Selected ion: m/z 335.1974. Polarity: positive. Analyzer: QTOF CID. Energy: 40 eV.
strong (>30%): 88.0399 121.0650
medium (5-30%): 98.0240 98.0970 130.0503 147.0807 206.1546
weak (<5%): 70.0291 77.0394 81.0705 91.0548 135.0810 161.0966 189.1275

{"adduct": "[M+H]+", "neutral_mass": "334.1893", "precursor_ion": "C18H27N2O4+", "fragments": "130.0503 C5H8NO3+, 121.0650 C8H9O+, 88.0399 C3H6NO2+", "diagnostic_ions": "91.0548 = benzyl/tropylium", "formula": "C18H26N2O4", "rdbe": "7", "groups": "amide, methoxy, carbamate, benzene ring", "smiles": "COC(=O)NCCC(=O)N1CCCCCC1c1ccc(OC)cc1"}
